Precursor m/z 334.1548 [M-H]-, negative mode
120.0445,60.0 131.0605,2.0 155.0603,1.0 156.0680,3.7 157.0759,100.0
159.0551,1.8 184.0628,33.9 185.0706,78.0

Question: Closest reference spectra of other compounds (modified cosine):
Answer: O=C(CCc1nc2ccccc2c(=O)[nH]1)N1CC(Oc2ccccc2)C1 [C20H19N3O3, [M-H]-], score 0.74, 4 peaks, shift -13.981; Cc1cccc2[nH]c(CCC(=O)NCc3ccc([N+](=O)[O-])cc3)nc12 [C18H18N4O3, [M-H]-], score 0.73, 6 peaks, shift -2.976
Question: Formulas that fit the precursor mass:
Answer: C18H20F3N3 (+3.4 ppm), C20H21N3O2 (-3.9 ppm), C8H18F5N9 (+4.6 ppm); 19 CHNOPSFCl formulas within 5 ppm
Question: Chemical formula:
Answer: C20H21N3O2
Question: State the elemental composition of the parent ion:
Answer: C20H20N3O2-
Question: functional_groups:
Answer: lactam, benzene ring, imidazole
Question: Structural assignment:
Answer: CCOc1ccc(N2CC(c3nc4ccc(C)cc4[nH]3)CC2=O)cc1
Question: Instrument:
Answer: Orbitrap ID-X
Question: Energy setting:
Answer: NCE 45
